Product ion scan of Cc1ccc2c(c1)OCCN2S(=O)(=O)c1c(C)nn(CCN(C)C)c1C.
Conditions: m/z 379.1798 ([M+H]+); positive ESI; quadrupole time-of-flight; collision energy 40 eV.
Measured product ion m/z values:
(72.081 215)[C4H10N+] (95.073 28)[C6H9N+] (124.100 25)[C7H12N2+] (134.061 30)[C8H8NO+] (148.077 49)[C9H10NO+] (149.084 266) (167.142 999) (187.054 22) (232.111 22)[C9H18N3O2S+]
CCS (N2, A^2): 189.8
